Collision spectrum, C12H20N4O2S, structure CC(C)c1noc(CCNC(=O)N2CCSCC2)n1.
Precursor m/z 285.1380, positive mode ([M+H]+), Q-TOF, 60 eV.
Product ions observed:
intense: 70.029	76.022	104.053	87.027	130.032
moderate: 102.002	85.012	74.006
faint: 98.024	85.074	139.086	88.022	69.009
